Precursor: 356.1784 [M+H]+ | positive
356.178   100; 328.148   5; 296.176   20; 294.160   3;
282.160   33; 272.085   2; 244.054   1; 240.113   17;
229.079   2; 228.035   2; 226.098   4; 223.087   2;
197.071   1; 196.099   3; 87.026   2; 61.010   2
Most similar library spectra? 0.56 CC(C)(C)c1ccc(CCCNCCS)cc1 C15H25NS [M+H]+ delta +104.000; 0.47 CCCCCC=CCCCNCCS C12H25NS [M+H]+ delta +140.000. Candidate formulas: C15H25F4N3S (+1.7 ppm), C20H25N3OS (-2.0 ppm), C12H27ClFN7S (-2.8 ppm), C12H23F6N3O2 (+4.7 ppm); 23 CHNOPSFCl formulas within 5 ppm. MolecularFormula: C20H25N3OS. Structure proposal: CCC(C)NC(=O)c1ccc(-c2ccc(N3CCSCC3)nc2)cc1. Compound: N-(BUTAN-2-YL)-4-[6-(THIOMORPHOLIN-4-YL)PYRIDIN-3-YL]BENZAMIDE. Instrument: Orbitrap ID-X. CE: stepped or merged NCE 20/60.
